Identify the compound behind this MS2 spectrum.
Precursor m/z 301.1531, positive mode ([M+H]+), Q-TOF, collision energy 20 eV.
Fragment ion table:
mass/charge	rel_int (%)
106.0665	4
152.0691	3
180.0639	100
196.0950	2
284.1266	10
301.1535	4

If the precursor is [M+H]+, then M = 301.1531 - 1.0073 = 300.1458 Da.
Formula: C15H19F3N2O, +2.9 ppm, RDBE 6 (one of 30 candidates at 10 ppm).
Here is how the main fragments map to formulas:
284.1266 C15H17F3NO+, loss of ammonia (H3N)
180.0639 C7H9F3NO+, loss of C8H11N
152.0691 C6H9F3N+, loss of C9H11NO
Proposed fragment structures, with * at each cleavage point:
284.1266 *C(CC(=O)N1CCC(C(F)(F)F)CC1)c1ccccc1
180.0639 *C(=O)N1CCC(C(F)(F)F)CC1
152.0691 *N1CCC(C(F)(F)F)CC1
Identified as NC(CC(=O)N1CCC(C(F)(F)F)CC1)c1ccccc1 (molecular formula C15H19F3N2O).
